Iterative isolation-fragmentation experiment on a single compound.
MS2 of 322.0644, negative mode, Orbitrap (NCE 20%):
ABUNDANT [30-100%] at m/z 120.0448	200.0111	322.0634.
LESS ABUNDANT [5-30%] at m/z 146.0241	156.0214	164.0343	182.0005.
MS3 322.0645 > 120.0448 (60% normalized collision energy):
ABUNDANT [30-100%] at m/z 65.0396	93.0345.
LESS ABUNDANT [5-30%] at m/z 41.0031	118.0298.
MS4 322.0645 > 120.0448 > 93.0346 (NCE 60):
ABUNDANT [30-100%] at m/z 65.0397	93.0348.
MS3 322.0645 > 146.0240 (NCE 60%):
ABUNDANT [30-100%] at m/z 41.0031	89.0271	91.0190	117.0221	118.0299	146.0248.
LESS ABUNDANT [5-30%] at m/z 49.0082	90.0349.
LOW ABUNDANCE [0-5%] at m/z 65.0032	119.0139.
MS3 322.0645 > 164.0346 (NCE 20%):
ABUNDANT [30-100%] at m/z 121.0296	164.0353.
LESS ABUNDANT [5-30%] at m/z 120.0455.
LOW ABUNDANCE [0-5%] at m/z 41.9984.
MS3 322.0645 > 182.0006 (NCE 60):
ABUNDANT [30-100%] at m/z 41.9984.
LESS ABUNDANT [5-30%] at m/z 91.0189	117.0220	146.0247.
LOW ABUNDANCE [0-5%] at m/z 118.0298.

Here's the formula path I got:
C16H14ClFNO3- -(C9H8ClFO2)-> C7H6NO- -(CHN)-> C6H5O-
C16H14ClFNO3- -(C8H10ClFO)-> C8H4NO2-
C16H14ClFNO3- -(C8H8ClF)-> C8H6NO3-
C16H14ClFNO3- -(C8H9FO)-> C8H5ClNO2-
{"adduct": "[M-H]-", "formula": "C16H15ClFNO3", "smiles": "O=C(NCc1ccc(Cl)c(O)c1)OCCc1ccc(F)cc1", "name": "4-FLUOROPHENETHYL 4-CHLORO-3-HYDROXYBENZYLCARBAMATE"}
